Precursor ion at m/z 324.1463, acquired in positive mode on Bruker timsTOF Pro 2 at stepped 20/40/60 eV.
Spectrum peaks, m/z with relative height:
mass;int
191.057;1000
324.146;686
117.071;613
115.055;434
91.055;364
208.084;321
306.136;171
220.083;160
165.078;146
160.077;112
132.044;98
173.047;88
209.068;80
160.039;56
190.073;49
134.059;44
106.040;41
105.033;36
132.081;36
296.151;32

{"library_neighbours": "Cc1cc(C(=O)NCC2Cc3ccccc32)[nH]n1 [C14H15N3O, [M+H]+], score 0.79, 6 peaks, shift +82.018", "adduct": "[M+H]+", "formula": "C17H17N5O2", "fragments": "191.057 C8H7N4O2+, 117.071 C9H9+, 115.055 C9H7+", "groups": "amide; alcohol; benzene ring; pyrimidine", "smiles": "c1ccccc1C1CC1NC(=O)c1nc2ncc(CCO)cn2n1"}
